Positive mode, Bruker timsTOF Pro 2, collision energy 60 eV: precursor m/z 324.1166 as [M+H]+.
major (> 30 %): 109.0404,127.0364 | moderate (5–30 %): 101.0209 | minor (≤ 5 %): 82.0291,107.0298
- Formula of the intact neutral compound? C15H15F2N3O3
- Which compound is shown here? 3-{N-[(3,4-difluorophenyl)methyl]-1-(1-methyl-1H-pyrazol-4-yl)formamido}propanoic acid
- Which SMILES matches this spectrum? Cn1cc(C(=O)N(CCC(=O)O)Cc2ccc(F)c(F)c2)cn1
